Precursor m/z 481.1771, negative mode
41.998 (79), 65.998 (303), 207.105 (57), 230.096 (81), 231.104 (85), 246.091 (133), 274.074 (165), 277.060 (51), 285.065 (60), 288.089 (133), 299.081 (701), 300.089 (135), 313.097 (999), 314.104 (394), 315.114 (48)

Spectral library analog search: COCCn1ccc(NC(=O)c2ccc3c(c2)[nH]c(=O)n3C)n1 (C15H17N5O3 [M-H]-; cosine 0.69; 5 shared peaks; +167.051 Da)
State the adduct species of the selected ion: [M-H]-
Formula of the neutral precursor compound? C29H26N2O5
Identify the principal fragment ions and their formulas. 207.105 C15H13N-, 65.998 C3NO-, 41.998 CNO-
What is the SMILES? Cc1noc(-c2ccc(-c3ccc(C4(C(=O)O)CC4)cc3)cc2)c1NC(=O)OC(C)c1ccccc1
Instrument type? Orbitrap ID-X
Which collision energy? 60% (normalized)
